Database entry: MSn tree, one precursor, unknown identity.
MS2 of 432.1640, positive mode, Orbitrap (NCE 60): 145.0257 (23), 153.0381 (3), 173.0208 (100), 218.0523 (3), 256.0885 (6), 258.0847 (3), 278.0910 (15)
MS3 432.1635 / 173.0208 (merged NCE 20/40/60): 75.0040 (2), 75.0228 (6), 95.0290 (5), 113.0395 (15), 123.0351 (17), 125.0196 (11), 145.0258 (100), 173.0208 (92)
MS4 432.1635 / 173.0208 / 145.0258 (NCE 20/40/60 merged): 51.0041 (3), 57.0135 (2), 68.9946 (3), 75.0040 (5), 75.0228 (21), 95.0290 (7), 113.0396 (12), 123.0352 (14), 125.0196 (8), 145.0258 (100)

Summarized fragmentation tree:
C21H21F3N5O2+, minus C13H17N5O gives C8H4F3O+, minus CO gives C7H4F3+
adduct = [M+H]+
formula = C21H20F3N5O2
smiles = CC(C)c1cc(=O)nc(-n2nc(C3CC3)cc2NC(=O)c2ccccc2C(F)(F)F)[nH]1
